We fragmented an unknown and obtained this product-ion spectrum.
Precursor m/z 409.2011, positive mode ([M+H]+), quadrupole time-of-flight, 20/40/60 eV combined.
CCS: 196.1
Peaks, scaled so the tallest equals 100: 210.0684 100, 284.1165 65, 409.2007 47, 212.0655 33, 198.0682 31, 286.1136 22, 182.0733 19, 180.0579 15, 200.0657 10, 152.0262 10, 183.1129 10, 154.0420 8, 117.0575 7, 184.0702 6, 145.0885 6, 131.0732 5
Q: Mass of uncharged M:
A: 408.1928
Q: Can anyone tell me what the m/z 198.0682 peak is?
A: C10H13ClNO+
Q: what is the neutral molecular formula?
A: C20H29ClN4O3
Q: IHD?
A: 8
Q: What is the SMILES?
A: O=C(CNC(=O)NCC1CCCC1)NCc1cc(Cl)ccc1N1CCOCC1
